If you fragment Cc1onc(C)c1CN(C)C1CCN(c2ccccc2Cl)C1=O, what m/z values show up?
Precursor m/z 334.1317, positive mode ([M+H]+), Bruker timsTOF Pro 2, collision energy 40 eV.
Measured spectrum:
strong (> 30 %) | 140.0269 [C7H7ClN+], 110.0611 [C6H8NO+]
medium (5–30 %) | 68.0516, 207.0696 [C11H12ClN2+]
weak (≤ 5 %) | 138.0119 [C7H5ClN+], 225.0792 [C11H14ClN2O+], 209.0845 [C11H14ClN2+]
Collision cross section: 178.8
